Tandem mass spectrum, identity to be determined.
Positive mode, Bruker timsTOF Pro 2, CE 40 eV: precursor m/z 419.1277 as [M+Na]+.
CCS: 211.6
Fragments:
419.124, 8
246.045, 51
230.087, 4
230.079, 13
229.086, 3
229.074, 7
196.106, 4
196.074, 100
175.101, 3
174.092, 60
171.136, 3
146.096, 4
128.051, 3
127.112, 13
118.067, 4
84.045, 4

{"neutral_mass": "396.1398", "formula": "C21H18F2N4O2", "rdbe": "14", "smiles": "CC(NC(=O)c1ccn(-c2c(F)cccc2F)n1)c1ccc2c(c1)CCC(=O)N2"}
